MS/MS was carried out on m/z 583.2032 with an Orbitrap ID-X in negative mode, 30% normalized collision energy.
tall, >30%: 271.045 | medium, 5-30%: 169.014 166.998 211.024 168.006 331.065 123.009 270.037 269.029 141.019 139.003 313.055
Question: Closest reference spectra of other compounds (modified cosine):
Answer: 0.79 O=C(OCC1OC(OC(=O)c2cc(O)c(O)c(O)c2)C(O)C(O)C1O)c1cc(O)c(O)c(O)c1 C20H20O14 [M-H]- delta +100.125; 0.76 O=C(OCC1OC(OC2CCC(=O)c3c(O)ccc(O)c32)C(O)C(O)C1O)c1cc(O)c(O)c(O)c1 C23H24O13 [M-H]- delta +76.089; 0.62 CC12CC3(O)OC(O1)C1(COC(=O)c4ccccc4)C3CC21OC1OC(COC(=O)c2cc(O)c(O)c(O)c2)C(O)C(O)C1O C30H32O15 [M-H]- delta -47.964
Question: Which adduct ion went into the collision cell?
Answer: [M-H]-
Question: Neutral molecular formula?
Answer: C27H36O14
Question: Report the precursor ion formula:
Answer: C27H35O14-
Question: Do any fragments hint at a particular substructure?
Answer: 169.014 = gallate
Question: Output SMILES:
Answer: CC(C)(O)C=C1C(=O)C(C)(C)C(=O)C(C)(C)C1(O)OC1OC(COC(=O)c2cc(O)c(O)c(O)c2)C(O)C(O)C1O
